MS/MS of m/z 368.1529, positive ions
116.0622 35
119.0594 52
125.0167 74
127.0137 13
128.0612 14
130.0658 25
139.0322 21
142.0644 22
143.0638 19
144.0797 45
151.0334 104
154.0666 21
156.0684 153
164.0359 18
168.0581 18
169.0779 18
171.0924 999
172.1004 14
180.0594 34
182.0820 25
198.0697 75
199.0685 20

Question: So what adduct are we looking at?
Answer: [M+H]+
Question: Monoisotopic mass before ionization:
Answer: 367.1451
Question: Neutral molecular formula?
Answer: C21H22ClN3O
Question: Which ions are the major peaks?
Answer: 171.0924 C11H11N2+, 156.0684 C10H8N2+, 151.0334 C9H8Cl+
Question: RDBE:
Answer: 12
Question: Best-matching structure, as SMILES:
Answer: N1(CC(O)Cc2cccc(Cl)c2)CC=C(c2c[nH]c3ncccc23)CC1
Question: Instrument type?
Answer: Bruker timsTOF Pro 2
Question: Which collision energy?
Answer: 40 eV
Question: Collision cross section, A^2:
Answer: 192.9
